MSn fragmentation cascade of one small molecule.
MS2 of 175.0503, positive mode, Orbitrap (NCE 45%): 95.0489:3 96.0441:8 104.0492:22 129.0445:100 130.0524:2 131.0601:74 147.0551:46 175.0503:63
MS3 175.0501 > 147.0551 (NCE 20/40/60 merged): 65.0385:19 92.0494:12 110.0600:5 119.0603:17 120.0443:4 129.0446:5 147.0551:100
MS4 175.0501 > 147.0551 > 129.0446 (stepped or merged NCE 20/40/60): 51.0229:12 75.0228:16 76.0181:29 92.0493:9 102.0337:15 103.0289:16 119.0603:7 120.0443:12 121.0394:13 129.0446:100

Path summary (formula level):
C9H7N2O2+ -(CO)-> C8H7N2O+ -(H2O)-> C8H5N2+
1. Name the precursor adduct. [M+H]+
2. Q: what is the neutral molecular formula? C9H6N2O2
3. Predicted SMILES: O=C(O)c1cnc2cccnc2c1
